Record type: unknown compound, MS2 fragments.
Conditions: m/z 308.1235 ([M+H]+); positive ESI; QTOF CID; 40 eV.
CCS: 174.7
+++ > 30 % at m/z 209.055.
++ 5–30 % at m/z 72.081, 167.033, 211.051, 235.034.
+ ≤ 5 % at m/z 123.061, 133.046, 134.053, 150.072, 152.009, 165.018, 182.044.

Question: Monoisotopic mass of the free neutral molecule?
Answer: 307.1155
Question: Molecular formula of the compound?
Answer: C15H18FN3OS
Question: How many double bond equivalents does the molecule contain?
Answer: 8
Question: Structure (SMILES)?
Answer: Cc1sc(NC(=O)C(N)C(C)C)nc1-c1ccc(F)cc1
Question: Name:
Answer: (2S)-2-amino-N-[4-(4-fluorophenyl)-5-methyl-1,3-thiazol-2-yl]-3-methylbutanamide
